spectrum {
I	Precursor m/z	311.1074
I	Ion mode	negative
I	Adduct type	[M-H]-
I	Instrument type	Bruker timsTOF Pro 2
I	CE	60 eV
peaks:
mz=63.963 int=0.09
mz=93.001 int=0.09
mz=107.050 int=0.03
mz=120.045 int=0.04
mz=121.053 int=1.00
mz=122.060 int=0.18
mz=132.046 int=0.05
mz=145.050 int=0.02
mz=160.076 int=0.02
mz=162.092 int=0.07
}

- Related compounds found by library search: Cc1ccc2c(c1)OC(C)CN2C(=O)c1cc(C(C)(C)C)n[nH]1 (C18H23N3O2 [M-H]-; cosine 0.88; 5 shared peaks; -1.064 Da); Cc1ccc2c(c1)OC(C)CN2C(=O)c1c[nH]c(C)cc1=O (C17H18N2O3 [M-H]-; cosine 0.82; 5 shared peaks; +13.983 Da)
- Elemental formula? C14H20N2O4S
- Suggested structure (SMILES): CCS(=O)(=O)NCC(=O)N1CC(C)Oc2cc(C)ccc21
